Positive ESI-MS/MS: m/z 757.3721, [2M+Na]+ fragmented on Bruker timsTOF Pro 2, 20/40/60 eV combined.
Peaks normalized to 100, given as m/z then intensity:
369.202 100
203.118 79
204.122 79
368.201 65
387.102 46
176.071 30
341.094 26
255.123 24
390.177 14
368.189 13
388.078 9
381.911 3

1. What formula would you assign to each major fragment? 203.118 C12H15N2O+, 176.071 C10H10NO2+
2. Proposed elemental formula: C21H25N3O3
3. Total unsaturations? 11
4. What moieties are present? amide; tertiary amine; benzene ring
5. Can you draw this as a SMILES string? CCOc1ccccc1NC(=O)C(c1ccccc1)N1CC(C)(C(N)=O)C1
